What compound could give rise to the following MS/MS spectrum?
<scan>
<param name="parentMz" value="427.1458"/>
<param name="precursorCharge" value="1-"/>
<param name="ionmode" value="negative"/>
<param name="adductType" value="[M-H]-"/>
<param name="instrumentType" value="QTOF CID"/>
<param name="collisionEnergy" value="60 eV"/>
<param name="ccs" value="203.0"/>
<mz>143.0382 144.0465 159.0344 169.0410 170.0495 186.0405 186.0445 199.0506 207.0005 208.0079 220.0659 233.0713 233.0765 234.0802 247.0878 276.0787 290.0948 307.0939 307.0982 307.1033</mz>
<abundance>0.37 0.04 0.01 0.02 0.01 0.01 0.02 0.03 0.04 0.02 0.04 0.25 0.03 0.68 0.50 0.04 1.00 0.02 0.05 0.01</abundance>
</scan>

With [M-H]- as the ion type, we get M = 427.1458 + 1.0073 = 428.1531.
formula_candidates=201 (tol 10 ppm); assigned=C21H24N4O4S; error=+2.9 ppm; rdbe=12
How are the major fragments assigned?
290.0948 C17H12N3O2-, loss of C4H11NO2S
233.0765 C12H13N2OS-, loss of C9H10N2O3
144.0465 C9H6NO-, loss of C12H17N3O3S
Possible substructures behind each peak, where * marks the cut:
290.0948 *c1ccc2nc(O)cc(C(=O)NCCc3ccccn3)c2c1
144.0465 *c1ccc2nc(O)cc(*)c2c1
Candidate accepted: CCN(CC)S(=O)(=O)c1ccc2nc(O)cc(C(=O)NCCc3ccccn3)c2c1, C21H24N4O4S.
